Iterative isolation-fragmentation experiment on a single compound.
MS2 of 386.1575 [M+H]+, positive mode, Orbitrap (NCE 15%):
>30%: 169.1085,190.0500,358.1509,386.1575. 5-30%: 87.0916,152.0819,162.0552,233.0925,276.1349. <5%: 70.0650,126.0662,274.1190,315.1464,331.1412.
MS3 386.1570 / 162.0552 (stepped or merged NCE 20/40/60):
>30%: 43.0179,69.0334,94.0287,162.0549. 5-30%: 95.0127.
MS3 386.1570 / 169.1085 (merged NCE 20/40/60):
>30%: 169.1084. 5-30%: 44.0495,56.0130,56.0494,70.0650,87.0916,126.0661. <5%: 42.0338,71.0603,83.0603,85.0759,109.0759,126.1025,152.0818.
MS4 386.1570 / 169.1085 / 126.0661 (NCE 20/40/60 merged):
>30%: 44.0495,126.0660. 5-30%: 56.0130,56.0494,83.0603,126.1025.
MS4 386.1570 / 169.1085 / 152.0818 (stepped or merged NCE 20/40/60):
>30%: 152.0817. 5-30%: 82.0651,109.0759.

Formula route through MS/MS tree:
C17H20N7O4+, minus C8H12N6O2 gives C9H8NO2+
1. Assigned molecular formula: C17H19N7O4
2. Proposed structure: Cc1oc(-c2ccco2)nc1CC(=O)N1CCN(C(=O)Cn2cnnn2)CC1
